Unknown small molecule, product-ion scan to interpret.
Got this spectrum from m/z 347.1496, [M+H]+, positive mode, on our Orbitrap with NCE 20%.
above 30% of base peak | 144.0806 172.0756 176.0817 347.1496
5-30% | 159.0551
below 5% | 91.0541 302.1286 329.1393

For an [M+H]+ ion, the uncharged species has mass 347.1496 - 1.0073 = 346.1423 Da.
Formula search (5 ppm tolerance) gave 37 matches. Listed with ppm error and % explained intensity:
C10H16F2N10O2 -0.7 ppm, 100%
C20H18N4O2 -1.9 ppm, 100%
C11H20FN8O2P -2.2 ppm, 100%
Tied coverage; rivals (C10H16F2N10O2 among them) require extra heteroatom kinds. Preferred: C20H18N4O2, -1.9 ppm, RDBE 14.
Fragment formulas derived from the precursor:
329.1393 C20H17N4O+, loss of water (H2O)
176.0817 C9H10N3O+, loss of C11H9NO
172.0756 C11H10NO+, loss of C9H9N3O
159.0551 C9H7N2O+, loss of C11H12N2O
144.0806 C10H10N+, loss of C10H9N3O2
ID: Cn1cc(CC(=O)NCc2nccnc2-c2ccco2)c2ccccc21  FORMULA: C20H18N4O2
